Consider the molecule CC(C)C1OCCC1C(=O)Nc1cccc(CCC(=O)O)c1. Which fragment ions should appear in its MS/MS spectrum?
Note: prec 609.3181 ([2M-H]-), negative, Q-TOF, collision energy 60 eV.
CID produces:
strong (>30%): 304.1558 258.1507 120.0820
medium (5-30%): 286.1456 274.1447 260.1653 230.1553 164.0718
weak (<5%): 242.1554 232.1346
